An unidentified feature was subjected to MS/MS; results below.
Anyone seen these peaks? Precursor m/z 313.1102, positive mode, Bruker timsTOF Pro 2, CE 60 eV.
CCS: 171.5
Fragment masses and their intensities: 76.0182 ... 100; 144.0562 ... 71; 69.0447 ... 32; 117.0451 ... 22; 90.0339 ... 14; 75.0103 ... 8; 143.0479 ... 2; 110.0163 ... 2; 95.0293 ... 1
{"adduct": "[M+H]+", "formula": "C16H13FN4O2", "smiles": "COc1ccc(F)c(NC(=O)c2cc(-n3cccn3)ccn2)c1"}
